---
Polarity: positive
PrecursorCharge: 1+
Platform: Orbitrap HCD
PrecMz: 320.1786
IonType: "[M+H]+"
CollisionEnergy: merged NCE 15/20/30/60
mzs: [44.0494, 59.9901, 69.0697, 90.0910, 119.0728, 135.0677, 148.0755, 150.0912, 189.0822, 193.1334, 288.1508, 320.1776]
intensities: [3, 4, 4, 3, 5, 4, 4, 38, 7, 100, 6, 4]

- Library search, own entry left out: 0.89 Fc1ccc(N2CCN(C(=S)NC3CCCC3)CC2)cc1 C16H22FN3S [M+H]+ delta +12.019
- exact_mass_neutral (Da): 319.1718
- Chemical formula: C17H25N3OS
- Precursor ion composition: C17H26N3OS+
- Product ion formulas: 193.1334 C11H17N2O+, 150.0912 C9H12NO+, 148.0755 C9H10NO+, 135.0677 C8H9NO+, 119.0728 C8H9N+, 69.0697 C5H9+, 59.9901 CH2NS+, 44.0494 C2H6N+
- Does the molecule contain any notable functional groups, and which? methoxy, aniline nitrogen, benzene ring, piperazine
- Which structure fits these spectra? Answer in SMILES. C1(NC(=S)N2CCN(c3cccc(OC)c3)CC2)CCCC1
